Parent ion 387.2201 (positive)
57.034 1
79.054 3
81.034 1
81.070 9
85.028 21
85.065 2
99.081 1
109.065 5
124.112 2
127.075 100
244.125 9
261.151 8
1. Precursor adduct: [M+H]+
2. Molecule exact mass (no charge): 386.2118
3. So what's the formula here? C21H27FN4O2
4. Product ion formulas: 244.125 C14H15FN3+, 127.075 C7H11O2+, 85.028 C4H5O2+
5. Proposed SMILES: N#Cc1cnc(N2CCC(C3(NC(=O)CCC4CCCO4)CC3)CC2)c(F)c1
6. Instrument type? Orbitrap ID-X
7. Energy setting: NCE 30%
